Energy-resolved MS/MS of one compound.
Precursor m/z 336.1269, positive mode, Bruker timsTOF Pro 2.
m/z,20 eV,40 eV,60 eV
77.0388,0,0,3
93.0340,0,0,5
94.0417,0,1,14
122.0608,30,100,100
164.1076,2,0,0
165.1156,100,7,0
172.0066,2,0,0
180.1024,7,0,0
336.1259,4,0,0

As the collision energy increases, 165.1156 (C10H15NO+) gives way to 122.0608 (C7H8NO+) as the dominant ion.
ADDUCT: [M+H]+
FRAGMENTS: 165.1156 C10H15NO+; 122.0608 C7H8NO+; 94.0417 C6H6O+
FORMULA: C17H21NO4S
NAME: N-(3-hydroxyphenyl)-2-methoxy-N-(2-methylpropyl)benzene-1-sulfonamide
SMILES: COc1ccccc1S(=O)(=O)N(CC(C)C)c1cccc(O)c1
